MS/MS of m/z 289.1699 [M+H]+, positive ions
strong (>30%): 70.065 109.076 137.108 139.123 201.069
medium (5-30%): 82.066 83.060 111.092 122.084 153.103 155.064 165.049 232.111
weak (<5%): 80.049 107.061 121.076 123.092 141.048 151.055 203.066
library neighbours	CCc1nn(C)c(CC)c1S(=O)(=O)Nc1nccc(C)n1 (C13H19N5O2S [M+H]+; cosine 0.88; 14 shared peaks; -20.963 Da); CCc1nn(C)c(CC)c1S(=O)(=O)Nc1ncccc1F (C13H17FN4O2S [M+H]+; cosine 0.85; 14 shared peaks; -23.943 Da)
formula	C12H24N4O2S
groups	primary amine, sulfonamide, pyrazole
smiles	c1(S(=O)(=O)N(C)C(C)CN)c(CC)nn(C)c1CC
instrument	Bruker timsTOF Pro 2
collision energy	40 eV
ccs	169.7
